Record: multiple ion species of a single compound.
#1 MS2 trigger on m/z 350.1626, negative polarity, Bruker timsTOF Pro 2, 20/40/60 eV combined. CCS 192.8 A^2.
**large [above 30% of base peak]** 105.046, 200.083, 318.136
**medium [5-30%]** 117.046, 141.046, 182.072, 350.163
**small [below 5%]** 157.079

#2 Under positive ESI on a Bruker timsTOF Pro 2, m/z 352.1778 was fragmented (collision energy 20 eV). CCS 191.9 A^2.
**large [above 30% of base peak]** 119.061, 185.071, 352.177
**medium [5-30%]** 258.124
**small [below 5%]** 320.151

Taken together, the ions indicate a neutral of 351.1699 from 350.1626 as [M-H]-; 351.1705 from 352.1778 as [M+H]+.
FORMULA: C19H21N5O2
FRAGMENTS: from the [M-H]- precursor, 318.136 C18H16N5O-, 200.083 C11H10N3O-, 182.072 C11H8N3-, 141.046 C9H5N2-, 105.046 C6H5N2-
SMILES: c1(C(=O)N2CC(OC)CC2c2ncc[nH]2)ccc(-n2nccc2C)cc1
